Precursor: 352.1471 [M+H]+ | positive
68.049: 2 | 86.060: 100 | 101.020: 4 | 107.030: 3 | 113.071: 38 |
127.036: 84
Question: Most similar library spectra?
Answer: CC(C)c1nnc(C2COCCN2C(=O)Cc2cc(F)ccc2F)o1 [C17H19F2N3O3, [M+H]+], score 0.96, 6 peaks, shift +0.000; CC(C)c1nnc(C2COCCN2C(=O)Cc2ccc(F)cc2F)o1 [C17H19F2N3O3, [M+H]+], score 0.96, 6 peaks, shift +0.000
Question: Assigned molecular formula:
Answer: C17H19F2N3O3
Question: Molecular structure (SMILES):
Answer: Fc1c(F)cccc1CC(=O)N1CCOCC1c1nnc(C(C)C)o1
Question: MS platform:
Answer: Bruker timsTOF Pro 2
Question: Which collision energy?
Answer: 60 eV
Question: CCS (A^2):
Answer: 174.9
